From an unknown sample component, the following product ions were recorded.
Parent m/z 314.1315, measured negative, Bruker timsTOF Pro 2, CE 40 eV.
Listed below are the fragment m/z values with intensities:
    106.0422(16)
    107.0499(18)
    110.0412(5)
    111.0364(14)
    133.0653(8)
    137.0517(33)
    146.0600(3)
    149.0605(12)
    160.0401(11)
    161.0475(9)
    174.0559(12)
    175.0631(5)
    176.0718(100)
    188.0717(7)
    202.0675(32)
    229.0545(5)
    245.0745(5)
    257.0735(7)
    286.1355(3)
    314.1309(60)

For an [M-H]- ion, the uncharged species has mass 314.1315 + 1.0073 = 315.1388 Da.
Neutral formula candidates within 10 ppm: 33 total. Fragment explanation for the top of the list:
C8H20F2N7O2P +1.1 ppm, 86%
C17H18FN3O2 +1.5 ppm, 97%
C14H19F2N3O3 -2.1 ppm, 84%
C12H21N5O3S +7.2 ppm, 92%
C14H22FN3O2S -9.2 ppm, 82%
The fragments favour C17H18FN3O2 (+1.5 ppm; RDBE 10).
Candidate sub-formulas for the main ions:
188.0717 C11H10NO2-, loss of C6H7FN2
176.0718 C10H10NO2-, loss of C7H7FN2
174.0559 C10H8NO2-, loss of C7H9FN2
161.0475 C9H7NO2-, loss of C8H10FN2
160.0401 C9H6NO2-, loss of C8H11FN2
149.0605 C9H9O2-, loss of C8H8FN3
137.0517 C7H6FN2-, loss of C10H11NO2
111.0364 C5H4FN2-, loss of C12H13NO2
107.0499 C7H7O-, loss of C10H10FN3O
Possible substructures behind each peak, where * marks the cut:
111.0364 *N(*)c1ccc(F)cn1
107.0499 *c1ccc(C)c(O)c1
The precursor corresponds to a C17H18FN3O2 species with structure c1cc(C)c(O)cc1C(=O)N1CCN(c2ccc(F)cn2)CC1.
